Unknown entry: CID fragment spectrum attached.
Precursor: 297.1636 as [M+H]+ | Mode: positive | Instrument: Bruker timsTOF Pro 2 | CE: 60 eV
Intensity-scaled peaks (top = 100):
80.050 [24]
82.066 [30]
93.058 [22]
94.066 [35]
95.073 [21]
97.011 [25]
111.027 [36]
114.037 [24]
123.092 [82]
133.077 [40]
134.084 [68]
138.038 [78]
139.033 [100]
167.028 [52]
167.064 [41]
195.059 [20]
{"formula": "C15H24N2O2S", "smiles": "CCOC(=O)c1csc(C2CCN(C(C)CC)CC2)n1"}
